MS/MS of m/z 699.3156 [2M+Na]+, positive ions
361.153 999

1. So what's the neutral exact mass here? 338.1630
2. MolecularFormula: C20H22N2O3
3. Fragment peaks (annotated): 361.153 C20H22N2NaO3+
4. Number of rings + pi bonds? 11
5. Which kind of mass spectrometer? Bruker timsTOF Pro 2
6. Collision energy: 20 eV
7. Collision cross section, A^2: 266.3
